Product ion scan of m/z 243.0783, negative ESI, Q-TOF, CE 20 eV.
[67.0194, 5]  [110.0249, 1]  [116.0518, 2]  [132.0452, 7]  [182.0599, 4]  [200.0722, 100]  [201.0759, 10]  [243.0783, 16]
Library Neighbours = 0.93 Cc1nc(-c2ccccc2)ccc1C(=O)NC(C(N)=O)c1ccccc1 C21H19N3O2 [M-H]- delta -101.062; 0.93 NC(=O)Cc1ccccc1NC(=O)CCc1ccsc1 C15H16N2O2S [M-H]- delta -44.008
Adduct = [M-H]-
Neutral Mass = 244.0848
Formula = C13H12N2O3
Smiles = NC(=O)Cc1ccccc1NC(=O)c1ccoc1
